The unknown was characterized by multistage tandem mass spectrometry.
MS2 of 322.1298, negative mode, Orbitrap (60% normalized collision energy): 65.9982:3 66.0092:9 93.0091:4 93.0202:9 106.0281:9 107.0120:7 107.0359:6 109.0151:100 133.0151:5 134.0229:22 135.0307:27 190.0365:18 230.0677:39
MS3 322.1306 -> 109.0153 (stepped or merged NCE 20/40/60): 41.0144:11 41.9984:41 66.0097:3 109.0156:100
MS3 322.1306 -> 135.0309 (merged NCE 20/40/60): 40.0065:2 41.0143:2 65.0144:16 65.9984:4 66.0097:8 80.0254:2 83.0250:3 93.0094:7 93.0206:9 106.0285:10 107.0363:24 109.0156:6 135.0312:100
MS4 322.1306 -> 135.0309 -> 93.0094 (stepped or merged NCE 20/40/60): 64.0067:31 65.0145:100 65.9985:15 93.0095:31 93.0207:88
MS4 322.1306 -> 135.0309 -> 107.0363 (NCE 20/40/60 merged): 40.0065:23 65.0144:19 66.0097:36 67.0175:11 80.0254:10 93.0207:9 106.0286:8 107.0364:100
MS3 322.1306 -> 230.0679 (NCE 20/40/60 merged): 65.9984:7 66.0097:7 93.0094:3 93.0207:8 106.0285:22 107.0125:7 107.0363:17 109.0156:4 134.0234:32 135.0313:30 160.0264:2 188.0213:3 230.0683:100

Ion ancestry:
C17H16N5O2- -(C12H13NO)-> C5H3N4O- -(CH2N2)-> C4HN2O-
C17H16N5O2- -(C12H13NO)-> C5H3N4O- -(CO)-> C4H3N4-
C17H16N5O2- -(C7H8)-> C10H8N5O2-
Adduct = [M-H]-
Formula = C17H17N5O2
Smiles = O=C(c1cc(=O)n2[nH]cnc2n1)N1CCC(Cc2ccccc2)C1
